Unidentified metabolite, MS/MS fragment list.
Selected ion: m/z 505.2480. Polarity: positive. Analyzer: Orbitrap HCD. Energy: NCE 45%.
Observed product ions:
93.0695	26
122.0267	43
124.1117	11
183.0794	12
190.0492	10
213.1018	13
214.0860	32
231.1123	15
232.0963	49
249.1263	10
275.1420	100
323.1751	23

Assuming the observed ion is [M+H]+, M is 505.2480 - 1.0073 = 504.2407 Da.
Of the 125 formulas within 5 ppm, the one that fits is C25H36N4O5S (+0.2 ppm, RDBE 10).
With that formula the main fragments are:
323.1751 C20H23N2O2+, loss of C5H14N2O3S
275.1420 C12H23N2O3S+, loss of C13H14N2O2
214.0860 C13H12NO2+, loss of C12H25N3O3S
183.0794 C5H15N2O3S+, loss of C20H22N2O2
124.1117 C8H14N+, loss of C17H23N3O5S
122.0267 C3H8NO2S+, loss of C22H29N3O3
93.0695 C7H9+, loss of C18H28N4O5S
Substructure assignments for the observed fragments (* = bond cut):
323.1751 *C1CCC(*)CC(NC(=O)c2cc3ccccc3n(C(C)C)c2=O)C1
275.1420 *C1CC2CCC(C1)N2CC(O)CN(C)S(C)(=O)=O
214.0860 *C(=O)c1cc2ccccc2n(C(C)C)c1=O
183.0794 *N(*)CC(O)CN(C)S(C)(=O)=O
Chemical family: Organoheterocyclic compounds / Quinolines and derivatives
Solution: Velusetrag (C25H36N4O5S), SMILES CC(C)n1c(=O)c(C(=O)NC2CC3CCC(C2)N3CC(O)CN(C)S(C)(=O)=O)cc2ccccc21.
